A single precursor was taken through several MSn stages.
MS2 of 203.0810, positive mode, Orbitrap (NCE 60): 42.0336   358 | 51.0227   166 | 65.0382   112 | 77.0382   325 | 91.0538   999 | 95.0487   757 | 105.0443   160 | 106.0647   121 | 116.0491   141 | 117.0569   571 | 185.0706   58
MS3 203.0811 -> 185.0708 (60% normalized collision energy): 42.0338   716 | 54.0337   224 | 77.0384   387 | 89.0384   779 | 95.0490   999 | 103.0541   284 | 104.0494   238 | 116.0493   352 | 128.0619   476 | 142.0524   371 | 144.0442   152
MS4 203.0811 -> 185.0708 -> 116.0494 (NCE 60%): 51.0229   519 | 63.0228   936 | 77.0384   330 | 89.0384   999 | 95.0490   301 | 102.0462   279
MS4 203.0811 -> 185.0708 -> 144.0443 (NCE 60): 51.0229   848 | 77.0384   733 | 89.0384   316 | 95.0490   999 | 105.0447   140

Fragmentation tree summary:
C11H11N2O2+ -(H2O)-> C11H9N2O+ -(C2H3N)-> C9H6NO+
Adduct: [M+H]+
Formula: C11H10N2O2
Smiles: Cc1nn(-c2ccccc2)cc1C(=O)O
